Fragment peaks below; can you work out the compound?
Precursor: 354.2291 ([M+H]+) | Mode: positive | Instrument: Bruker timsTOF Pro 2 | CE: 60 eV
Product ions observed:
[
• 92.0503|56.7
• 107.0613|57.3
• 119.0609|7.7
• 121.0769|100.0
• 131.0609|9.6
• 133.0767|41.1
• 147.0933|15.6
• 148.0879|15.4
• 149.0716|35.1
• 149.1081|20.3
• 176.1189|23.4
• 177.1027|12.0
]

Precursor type [M+H]+; M(neutral) = 354.2291 - 1.0073 = 353.2218 Da.
Only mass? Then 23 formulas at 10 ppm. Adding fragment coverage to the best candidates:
C20H27N5O +0.7 ppm, 100%
C17H28FN5O2 -2.5 ppm, 100%
C18H32N3O2P -3.9 ppm, 100%
Coverage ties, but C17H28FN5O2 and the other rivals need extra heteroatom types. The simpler C20H27N5O is right (+0.7 ppm; RDBE 10).
What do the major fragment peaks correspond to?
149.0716 C8H9N2O+, loss of C12H19N3
133.0767 C8H9N2+, loss of C12H19N3O
121.0769 C7H9N2+, loss of C13H19N3O
107.0613 C6H7N2+, loss of C14H21N3O
92.0503 C6H6N+, loss of C14H22N4O
These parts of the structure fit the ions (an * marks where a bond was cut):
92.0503 *Cc1cccnc1*
The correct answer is N-{[2-(morpholin-4-yl)pyridin-3-yl]methyl}-1-(pyridin-4-yl)piperidin-4-amine, C20H27N5O, SMILES c1cnc(N2CCOCC2)c(CNC2CCN(c3ccncc3)CC2)c1.
